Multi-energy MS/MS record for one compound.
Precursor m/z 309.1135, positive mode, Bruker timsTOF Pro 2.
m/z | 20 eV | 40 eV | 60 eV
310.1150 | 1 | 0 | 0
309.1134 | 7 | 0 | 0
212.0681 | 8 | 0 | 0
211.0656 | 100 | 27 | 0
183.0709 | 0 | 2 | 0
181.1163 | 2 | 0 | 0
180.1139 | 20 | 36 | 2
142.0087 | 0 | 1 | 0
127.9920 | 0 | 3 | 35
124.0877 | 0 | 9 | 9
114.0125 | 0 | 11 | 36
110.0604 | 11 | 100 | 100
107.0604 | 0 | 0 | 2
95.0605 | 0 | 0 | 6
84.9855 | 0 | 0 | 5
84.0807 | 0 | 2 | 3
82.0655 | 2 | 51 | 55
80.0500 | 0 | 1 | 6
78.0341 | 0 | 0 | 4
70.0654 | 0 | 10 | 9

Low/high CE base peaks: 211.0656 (C8H11N4OS+) / 110.0604 (C6H8NO+).
Question: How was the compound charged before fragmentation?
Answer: [M+H]+
Question: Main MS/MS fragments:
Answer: 211.0656 C8H11N4OS+, 180.1139 C9H14N3O+, 127.9920 C3H2N3OS+, 114.0125 C3H4N3S+, 110.0604 C6H8NO+, 82.0655 C5H8N+
Question: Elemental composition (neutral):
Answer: C12H16N6O2S
Question: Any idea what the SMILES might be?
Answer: CCc1nc(C2CCCN2CC(=O)Nc2nncs2)no1
